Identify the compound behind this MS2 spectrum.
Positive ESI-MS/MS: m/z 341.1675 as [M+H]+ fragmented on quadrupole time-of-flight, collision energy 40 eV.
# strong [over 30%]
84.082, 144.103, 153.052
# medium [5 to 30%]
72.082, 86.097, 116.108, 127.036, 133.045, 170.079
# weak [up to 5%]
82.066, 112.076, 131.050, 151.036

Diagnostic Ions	72.082 = valine immonium
Formula	C17H22F2N2O3
Smiles	COCC(=O)NC(C(=O)NC1CC1c1c(F)cccc1F)C(C)C
